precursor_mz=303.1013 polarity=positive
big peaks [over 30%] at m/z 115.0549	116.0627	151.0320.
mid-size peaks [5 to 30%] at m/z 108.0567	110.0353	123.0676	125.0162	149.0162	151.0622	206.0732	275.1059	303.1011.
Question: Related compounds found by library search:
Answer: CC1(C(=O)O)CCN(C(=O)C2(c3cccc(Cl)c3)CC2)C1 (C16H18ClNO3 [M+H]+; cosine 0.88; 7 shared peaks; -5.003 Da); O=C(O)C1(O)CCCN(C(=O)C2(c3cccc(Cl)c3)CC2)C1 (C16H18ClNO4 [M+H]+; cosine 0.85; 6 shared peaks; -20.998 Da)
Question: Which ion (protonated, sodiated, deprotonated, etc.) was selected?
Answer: [M+H]+
Question: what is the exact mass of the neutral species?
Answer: 302.0934
Question: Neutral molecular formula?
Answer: C15H15ClN4O
Question: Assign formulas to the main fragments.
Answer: 275.1059 C14H16ClN4+; 206.0732 C12H13ClN+; 151.0622 C6H7N4O+; 151.0320 C9H8Cl+; 149.0162 C9H6Cl+; 125.0162 C7H6Cl+; 116.0627 C9H8+; 115.0549 C9H7+
Question: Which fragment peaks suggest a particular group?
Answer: 125.0162 = chlorobenzyl
Question: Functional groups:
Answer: amide; benzene ring; aryl chloride
Question: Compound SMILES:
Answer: O=C(N1CCn2ncnc2C1)C1(c2cccc(Cl)c2)CC1
Question: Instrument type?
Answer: Bruker timsTOF Pro 2
Question: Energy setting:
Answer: 40 eV
Question: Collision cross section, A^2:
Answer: 166.1
